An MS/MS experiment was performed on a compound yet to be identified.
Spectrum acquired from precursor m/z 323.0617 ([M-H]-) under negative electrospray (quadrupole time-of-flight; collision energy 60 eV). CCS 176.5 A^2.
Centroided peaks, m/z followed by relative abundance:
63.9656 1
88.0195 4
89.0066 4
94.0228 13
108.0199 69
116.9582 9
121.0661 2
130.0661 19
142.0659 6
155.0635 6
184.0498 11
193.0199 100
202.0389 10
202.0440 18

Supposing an [M-H]- ion, M works out to 323.0617 + 1.0073 = 324.0690 Da.
92 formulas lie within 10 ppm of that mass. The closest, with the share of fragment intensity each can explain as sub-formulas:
C11H15F3N4S2 -0.1 ppm, 93%
C13H13FN4O3S -0.8 ppm, 96%
C8H14ClFN8OS +1.8 ppm, 96%
C13H10F6N2O -2.3 ppm, 96%
C14H17N2O3PS -2.4 ppm, 95%
In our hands C13H13FN4O3S and C13H10F6N2O covered the product ions equally; we went with C13H13FN4O3S (-0.8 ppm, RDBE 9).
Product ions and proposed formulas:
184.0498 C10H6N3O-, loss of C3H6FNO2S
108.0199 C4H2N3O-, loss of C9H10FNO2S
94.0228 C6H3F-, loss of C7H9N4O3S
Bond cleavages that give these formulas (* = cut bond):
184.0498 *c1ccc(C(=O)Nc2cn[nH]c2)cc1*
108.0199 *C(=O)Nc1cn[nH]c1
94.0228 *c1ccc(F)c(*)c1
Pretty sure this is O=C(Nc1cn[nH]c1)c1ccc(F)c(S(=O)(=O)NC2CC2)c1 - formula checks out as C13H13FN4O3S.
